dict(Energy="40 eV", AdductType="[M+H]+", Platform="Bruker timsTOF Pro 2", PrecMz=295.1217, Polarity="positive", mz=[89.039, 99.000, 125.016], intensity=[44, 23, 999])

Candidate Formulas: C8H19ClN8S (+0.8 ppm), C7H17F3N4O5 (-2.3 ppm), C14H24Cl2O2 (-3.1 ppm), C15H19ClN2O2 (+3.1 ppm), C13H15FN4O3 (+5.5 ppm); 32 CHNOPSFCl formulas within 10 ppm
Formula: C15H19ClN2O2
Rdbe: 7
Smiles: Cc1cc(C)n(CC(O)COCc2ccc(Cl)cc2)n1
